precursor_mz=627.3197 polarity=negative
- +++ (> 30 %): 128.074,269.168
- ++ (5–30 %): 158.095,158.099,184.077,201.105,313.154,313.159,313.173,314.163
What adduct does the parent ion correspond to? [2M-H]-. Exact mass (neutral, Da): 314.1630. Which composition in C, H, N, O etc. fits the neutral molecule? C18H22N2O3. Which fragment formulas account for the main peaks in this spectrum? 269.168 C17H21N2O-; 158.099 C11H12N-; 128.074 C6H10NO2-. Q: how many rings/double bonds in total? 9. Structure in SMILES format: Cn1cc(CCC(=O)N2CCCC(C(=O)O)C2)c2ccccc21. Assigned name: 1-[3-(1-methyl-1H-indol-3-yl)propanoyl]piperidine-3-carboxylic acid. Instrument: Bruker timsTOF Pro 2. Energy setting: 60 eV. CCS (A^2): 244.5.
